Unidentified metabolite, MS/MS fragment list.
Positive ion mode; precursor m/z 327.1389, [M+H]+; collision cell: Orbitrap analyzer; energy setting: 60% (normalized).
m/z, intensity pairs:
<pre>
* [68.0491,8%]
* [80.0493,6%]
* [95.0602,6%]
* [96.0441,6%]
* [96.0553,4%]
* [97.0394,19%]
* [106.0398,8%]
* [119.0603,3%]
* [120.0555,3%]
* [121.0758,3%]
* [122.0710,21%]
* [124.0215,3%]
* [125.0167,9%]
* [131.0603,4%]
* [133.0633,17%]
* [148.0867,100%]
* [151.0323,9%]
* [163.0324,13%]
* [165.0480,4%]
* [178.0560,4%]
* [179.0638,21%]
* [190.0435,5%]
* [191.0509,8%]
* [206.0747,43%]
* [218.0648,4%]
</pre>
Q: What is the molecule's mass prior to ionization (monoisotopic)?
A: 326.1314
Q: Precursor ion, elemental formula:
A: C16H19N6S+
Q: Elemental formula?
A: C16H18N6S
Q: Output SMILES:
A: CCc1nc(N2CCN(c3ncccn3)CC2)c2ccsc2n1
